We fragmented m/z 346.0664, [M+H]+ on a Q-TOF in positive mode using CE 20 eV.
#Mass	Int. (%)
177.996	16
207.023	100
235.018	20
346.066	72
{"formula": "C16H12FN3O3S", "precursor_ion": "C16H13FN3O3S+", "fragments": "235.018 C10H7N2O3S+", "smiles": "O=C(CNC(=O)c1cnc(-c2ccco2)s1)Nc1ccc(F)cc1"}
